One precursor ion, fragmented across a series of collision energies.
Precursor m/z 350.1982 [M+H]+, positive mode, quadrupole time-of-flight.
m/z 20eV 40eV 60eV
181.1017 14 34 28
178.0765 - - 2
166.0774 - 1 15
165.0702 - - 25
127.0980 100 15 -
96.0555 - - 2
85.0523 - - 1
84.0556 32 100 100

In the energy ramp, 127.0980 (C5H11N4+) starts as the base peak and 84.0556 (C3H6N3+) ends as it.
1. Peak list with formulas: 181.1017 C14H13+; 166.0774 C13H10+; 165.0702 C13H9+; 127.0980 C5H11N4+; 84.0556 C3H6N3+
2. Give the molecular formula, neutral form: C20H23N5O
3. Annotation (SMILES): Cc1cccc(-c2ccc(CNC(=O)N(C)Cc3ncnn3C)cc2)c1
